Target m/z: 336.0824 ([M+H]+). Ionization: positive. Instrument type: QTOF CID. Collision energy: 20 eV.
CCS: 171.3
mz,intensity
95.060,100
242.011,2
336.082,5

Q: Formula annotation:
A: C14H18BrN5
Q: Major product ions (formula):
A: 95.060 C5H7N2+
Q: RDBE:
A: 8
Q: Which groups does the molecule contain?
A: tertiary amine, pyridine, piperazine, pyrazole, aryl bromide
Q: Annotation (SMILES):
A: Cn1cc(CN2CCN(c3ccc(Br)cn3)CC2)cn1
Q: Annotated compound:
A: 1-(5-bromopyridin-2-yl)-4-[(1-methyl-1H-pyrazol-4-yl)methyl]piperazine
